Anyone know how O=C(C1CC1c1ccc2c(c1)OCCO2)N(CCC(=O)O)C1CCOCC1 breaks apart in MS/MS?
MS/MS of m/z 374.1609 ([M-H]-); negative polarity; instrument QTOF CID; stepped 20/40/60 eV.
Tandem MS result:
Peak m/z | 302.1397 | 374.1606 | 147.0453 | 91.0537 | 129.0355 | 77.0392 | 105.0332 | 218.0846
Height | 100 | 22 | 12 | 10 | 3 | 3 | 3 | 2
label | C17H20NO4- | C20H24NO6- | C9H7O2- | C7H7- | C9H5O- | C6H5- | C7H5O- | C12H12NO3-
